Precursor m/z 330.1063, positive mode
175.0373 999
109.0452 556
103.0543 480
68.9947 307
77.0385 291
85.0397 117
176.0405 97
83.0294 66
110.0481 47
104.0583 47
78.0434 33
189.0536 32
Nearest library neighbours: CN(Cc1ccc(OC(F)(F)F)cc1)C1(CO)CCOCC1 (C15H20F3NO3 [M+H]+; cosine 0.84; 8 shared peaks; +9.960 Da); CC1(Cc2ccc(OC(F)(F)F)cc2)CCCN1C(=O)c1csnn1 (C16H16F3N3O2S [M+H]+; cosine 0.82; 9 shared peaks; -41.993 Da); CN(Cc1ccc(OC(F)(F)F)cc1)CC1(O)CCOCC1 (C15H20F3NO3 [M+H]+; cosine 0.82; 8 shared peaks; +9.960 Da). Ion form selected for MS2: [M+H]+. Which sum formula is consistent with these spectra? C14H14F3N3O3. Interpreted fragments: 175.0373 C8H6F3O+, 103.0543 C8H7+, 68.9947 CF3+. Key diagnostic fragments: 77.0385 = phenyl. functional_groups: amide; benzene ring; trifluoromethyl. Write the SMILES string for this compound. Cc1noc(CNC(=O)CCc2ccc(OC(F)(F)F)cc2)n1. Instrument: Bruker timsTOF Pro 2. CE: 60 eV. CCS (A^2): 165.4.
